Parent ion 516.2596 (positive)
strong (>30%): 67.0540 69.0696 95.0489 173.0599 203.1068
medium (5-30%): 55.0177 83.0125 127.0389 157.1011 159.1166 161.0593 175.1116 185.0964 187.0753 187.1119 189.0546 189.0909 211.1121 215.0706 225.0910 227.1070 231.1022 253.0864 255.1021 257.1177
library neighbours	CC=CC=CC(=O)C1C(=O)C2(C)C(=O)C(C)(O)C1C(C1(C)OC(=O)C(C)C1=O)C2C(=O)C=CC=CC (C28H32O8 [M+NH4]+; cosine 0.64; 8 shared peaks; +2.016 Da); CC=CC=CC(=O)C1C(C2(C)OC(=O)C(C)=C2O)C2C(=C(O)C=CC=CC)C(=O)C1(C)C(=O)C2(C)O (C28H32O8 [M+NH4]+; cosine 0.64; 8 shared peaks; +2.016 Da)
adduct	[M+NH4]+
formula	C28H34O8
precursor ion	C28H38NO8+
class	Organoheterocyclic compounds / Dihydrofurans
name	Dihydrotrichotetronine
smiles	CC=CC=CC(O)=C1C(=O)C2(C)C(=O)C(C)(O)C1C(C1(C)OC(=O)C(C)=C1O)C2C(=O)CCC=CC
reported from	Trichoderma citrinoviride
instrument	Orbitrap ID-X
collision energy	NCE 60
